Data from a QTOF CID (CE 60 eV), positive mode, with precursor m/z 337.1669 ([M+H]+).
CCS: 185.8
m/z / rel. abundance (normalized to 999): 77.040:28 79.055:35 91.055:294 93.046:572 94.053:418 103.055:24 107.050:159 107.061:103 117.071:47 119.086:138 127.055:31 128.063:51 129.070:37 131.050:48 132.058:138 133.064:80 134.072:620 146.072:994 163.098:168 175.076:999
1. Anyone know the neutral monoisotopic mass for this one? 336.1586
2. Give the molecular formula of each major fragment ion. 175.076 C11H11O2+, 146.072 C8H8N3+, 134.072 C7H8N3+
3. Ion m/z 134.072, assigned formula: C7H8N3+
4. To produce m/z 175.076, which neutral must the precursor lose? C8H10N4
5. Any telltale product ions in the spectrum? 107.050 = hydroxybenzyl; 91.055 = benzyl/tropylium
6. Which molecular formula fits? C19H20N4O2
7. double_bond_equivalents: 12
8. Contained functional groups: amide, phenol, benzene ring, pyridine
9. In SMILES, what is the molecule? O=C(NCCc1nnc2ccccn12)c1cc2c(cc1O)CCCC2
10. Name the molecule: 3-hydroxy-N-(2-{[1,2,4]triazolo[4,3-a]pyridin-3-yl}ethyl)-5,6,7,8-tetrahydronaphthalene-2-carboxamide
